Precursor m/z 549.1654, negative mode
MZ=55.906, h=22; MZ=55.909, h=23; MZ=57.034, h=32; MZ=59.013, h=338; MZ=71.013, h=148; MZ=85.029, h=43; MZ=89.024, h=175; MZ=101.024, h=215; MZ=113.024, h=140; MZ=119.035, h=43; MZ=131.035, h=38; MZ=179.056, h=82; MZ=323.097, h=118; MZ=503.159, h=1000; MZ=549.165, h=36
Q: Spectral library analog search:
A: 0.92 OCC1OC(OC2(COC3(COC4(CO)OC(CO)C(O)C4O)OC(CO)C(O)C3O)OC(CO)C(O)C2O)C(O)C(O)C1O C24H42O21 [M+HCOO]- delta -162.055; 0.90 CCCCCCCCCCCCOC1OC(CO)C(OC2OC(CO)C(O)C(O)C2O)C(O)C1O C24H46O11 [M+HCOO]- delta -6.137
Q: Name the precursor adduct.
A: [M+HCOO]-
Q: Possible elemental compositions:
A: C15H29F5N4O7S (-1.0 ppm), C18H32O16 (-3.6 ppm), C15H28Cl2F2N10O3 (-3.8 ppm); 210 CHNOPSFCl formulas within 5 ppm
Q: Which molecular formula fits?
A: C18H32O16
Q: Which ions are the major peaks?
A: 503.159 C18H31O16-; 101.024 C4H5O3-; 89.024 C3H5O3-; 71.013 C3H3O2-; 59.013 C2H3O2-
Q: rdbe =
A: 3
Q: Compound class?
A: Organic oxygen compounds > Organooxygen compounds > Carbohydrates and carbohydrate conjugates
Q: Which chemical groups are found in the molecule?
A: alcohol; glycoside
Q: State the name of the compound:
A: Melezitose
Q: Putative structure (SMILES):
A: OCC1OC(OC2C(O)C(CO)OC2(CO)OC2OC(CO)C(O)C(O)C2O)C(O)C(O)C1O
Q: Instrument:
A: Orbitrap ID-X
Q: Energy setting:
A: NCE 15/20/60 merged
